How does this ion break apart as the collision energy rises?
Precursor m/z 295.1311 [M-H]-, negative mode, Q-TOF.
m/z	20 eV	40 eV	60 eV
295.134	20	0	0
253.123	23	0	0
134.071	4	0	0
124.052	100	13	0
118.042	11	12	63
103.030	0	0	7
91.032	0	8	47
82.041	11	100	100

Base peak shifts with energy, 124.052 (C5H6N3O-) first, then 82.041 (C3H4N3-) at the top of the ramp.
fragments	253.123 C13H13N6-, 124.052 C5H6N3O-, 118.042 C6H4N3-, 91.032 C5H3N2-, 82.041 C3H4N3-
formula	C15H16N6O
smiles	c1cc(NC(C)=O)nn1C1CCN(c2cccc(C#N)n2)C1
